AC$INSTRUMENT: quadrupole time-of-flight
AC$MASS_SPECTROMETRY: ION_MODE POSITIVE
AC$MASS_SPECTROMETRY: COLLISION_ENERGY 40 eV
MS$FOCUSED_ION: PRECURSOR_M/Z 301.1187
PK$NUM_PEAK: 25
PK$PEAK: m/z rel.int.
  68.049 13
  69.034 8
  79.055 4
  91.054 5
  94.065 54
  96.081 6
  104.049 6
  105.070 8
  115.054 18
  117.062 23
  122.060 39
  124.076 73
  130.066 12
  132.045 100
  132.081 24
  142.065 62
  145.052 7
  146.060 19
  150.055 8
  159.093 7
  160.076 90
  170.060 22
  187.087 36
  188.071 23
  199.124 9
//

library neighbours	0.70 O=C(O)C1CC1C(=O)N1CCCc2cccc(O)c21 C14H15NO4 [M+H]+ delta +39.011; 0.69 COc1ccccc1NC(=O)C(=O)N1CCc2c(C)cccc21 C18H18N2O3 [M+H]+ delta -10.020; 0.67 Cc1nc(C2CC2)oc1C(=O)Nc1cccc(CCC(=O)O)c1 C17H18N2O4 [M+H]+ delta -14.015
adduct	[M+H]+
candidate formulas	C16H16N2O4 (+1.4 ppm), C10H17N6O3P (+4.8 ppm), C10H25N2O2PS2 (+6.4 ppm); 43 CHNOPSFCl formulas within 10 ppm
formula	C16H16N2O4
fragments	132.045 C8H6NO+; 124.076 C7H10NO+; 94.065 C6H8N+
groups	carboxylic acid; amide; benzene ring
smiles	c1(C)nc(C2CC2)oc1C(=O)Nc1cccc(CC(=O)O)c1
